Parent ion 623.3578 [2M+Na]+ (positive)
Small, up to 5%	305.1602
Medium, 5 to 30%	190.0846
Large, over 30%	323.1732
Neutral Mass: 300.1838
Formula: C18H24N2O2
Precursor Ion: C36H48N4NaO4+
Groups: amide, lactam, benzene ring
Smiles: C1(NC(=O)CN2CCCCCCC2=O)CC1c1ccccc1
Instrument: Bruker timsTOF Pro 2
Collision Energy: 60 eV
Ccs: 245.5
